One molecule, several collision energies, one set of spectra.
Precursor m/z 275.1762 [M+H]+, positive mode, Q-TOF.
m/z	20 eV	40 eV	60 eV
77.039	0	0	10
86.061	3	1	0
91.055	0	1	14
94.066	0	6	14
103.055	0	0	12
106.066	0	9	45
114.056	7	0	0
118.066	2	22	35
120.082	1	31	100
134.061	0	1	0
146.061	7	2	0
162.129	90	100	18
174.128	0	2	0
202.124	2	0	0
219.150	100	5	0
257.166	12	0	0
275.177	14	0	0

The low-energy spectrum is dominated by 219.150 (C13H19N2O+), the high-energy spectrum by 120.082 (C8H10N+).
Top-ranked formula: C16H22N2O2. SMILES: CCC(=O)NCC(=O)N1CCCC(C)c2ccccc21.
